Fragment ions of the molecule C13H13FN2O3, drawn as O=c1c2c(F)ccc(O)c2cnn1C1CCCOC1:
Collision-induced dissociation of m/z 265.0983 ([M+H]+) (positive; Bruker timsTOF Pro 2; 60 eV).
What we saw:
81.0139=203; 83.0297=341; 88.0185=284; 96.0372=345; 108.0248=1000; 123.0245=907; 124.0319=654; 136.0198=306; 152.0271=459; 163.0306=196; 164.0146=473; 181.0412=531
Ion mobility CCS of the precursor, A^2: 152.9
